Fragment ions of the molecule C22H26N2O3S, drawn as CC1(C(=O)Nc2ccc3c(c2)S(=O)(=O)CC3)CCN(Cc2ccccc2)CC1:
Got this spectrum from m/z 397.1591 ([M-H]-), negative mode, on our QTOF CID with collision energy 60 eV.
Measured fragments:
118.0652 [70.5]
152.0156 [3.5]
167.0154 [3.6]
182.0279 [100.0]
183.0106 [11.6]
193.0308 [4.1]
250.0527 [82.2]
305.0977 [86.9]
332.1857 [7.1]
397.1577 [20.9]
Ion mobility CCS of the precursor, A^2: 232.0
